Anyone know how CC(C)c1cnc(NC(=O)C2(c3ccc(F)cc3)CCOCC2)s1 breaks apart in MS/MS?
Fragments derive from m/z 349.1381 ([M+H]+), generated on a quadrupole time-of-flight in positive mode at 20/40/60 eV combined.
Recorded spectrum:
<mzs>103.055 109.046 121.046 123.062 135.061 143.065 146.054 149.077 161.077 179.087 349.139</mzs>
<intensities>4 35 20 11 11 25 5 25 7 31 100</intensities>
<label>"" "C7H6F+" "C8H6F+" "C8H8F+" "C9H8F+" "" "C10H7F+" "C10H10F+" "C11H10F+" "C11H12FO+" "C18H22FN2O2S+"</label>
CCS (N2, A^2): 184.4
